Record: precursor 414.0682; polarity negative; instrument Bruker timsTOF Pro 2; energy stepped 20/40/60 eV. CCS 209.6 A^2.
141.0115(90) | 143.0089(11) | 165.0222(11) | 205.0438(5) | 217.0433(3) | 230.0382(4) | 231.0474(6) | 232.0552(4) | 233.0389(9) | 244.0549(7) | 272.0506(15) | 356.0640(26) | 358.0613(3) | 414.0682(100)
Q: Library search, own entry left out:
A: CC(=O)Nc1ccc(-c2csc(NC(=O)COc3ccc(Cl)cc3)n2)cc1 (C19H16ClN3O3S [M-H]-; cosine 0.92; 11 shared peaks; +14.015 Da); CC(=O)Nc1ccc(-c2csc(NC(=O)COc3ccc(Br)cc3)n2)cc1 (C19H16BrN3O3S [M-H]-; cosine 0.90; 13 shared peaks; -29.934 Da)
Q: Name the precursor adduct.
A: [M-H]-
Q: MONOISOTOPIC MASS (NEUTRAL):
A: 415.0757
Q: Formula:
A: C20H18ClN3O3S
Q: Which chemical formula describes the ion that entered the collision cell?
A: C20H17ClN3O3S-
Q: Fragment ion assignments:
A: 356.0640 C18H15ClN3OS-; 272.0506 C13H10N3O2S-; 244.0549 C12H10N3OS-; 233.0389 C11H9N2O2S-; 141.0115 C7H6ClO-
Q: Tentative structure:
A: CC(=O)Nc1ccc(-c2csc(NC(=O)COc3cc(C)ccc3Cl)n2)cc1
Q: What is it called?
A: 2-(2-chloro-5-methylphenoxy)-N-[4-(4-acetamidophenyl)-1,3-thiazol-2-yl]acetamide
